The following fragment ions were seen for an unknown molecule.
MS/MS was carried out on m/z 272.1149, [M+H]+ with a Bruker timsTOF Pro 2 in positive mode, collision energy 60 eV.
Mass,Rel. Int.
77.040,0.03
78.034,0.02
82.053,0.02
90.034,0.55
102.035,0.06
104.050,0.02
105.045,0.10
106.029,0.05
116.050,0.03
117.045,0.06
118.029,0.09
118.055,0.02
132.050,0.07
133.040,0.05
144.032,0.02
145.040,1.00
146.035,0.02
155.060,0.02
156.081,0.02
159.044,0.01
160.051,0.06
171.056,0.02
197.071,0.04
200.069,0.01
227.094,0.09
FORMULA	C13H13N5O2
SMILES	NC(=O)C(=O)Nc1ccc(-c2nc(C3CC3)n[nH]2)cc1
